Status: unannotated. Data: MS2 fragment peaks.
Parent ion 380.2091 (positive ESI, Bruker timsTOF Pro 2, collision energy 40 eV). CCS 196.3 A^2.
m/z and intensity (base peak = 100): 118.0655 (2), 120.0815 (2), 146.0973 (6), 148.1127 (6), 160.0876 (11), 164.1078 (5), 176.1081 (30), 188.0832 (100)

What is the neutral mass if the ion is [M+H]+? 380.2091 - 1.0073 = 379.2018 Da.
Of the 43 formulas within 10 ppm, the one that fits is C21H25N5O2 (+2.6 ppm, RDBE 12).
Peak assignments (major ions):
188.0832 C10H10N3O+, loss of C11H16N2O
176.1081 C11H14NO+, loss of C10H12N4O
164.1078 C10H14NO+, loss of C11H12N4O
160.0876 C9H10N3+, loss of C12H16N2O2
148.1127 C10H14N+, loss of C11H12N4O2
146.0973 C10H12N+, loss of C11H14N4O2
Match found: C21H25N5O2 / C(=O)(NCc1ccccc1N1CCOCC1)c1cc2c(C)nn(C)c2nc1C
